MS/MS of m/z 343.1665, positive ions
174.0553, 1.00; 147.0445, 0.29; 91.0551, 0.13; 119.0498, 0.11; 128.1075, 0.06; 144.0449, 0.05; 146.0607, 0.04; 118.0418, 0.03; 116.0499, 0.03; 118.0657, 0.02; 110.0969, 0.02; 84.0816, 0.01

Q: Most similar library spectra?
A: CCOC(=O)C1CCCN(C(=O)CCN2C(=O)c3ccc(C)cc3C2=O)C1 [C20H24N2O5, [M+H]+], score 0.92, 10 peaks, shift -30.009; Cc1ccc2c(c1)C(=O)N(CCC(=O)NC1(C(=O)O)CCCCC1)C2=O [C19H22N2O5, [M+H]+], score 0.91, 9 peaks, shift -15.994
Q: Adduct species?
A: [M+H]+
Q: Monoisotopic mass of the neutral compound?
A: 342.1580
Q: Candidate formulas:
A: C19H22N2O4 (+3.7 ppm), C14H23ClN6O2 (+6.2 ppm), C13H27FN2O5S (-9.5 ppm); 55 CHNOPSFCl formulas within 10 ppm
Q: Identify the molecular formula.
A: C19H22N2O4
Q: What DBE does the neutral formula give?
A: 10
Q: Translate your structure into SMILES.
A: Cc1ccc2c(c1)C(=O)N(CCC(=O)N1CCOC3CCCC31)C2=O
Q: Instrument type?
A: Bruker timsTOF Pro 2
Q: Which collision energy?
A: 60 eV
Q: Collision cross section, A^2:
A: 184.6
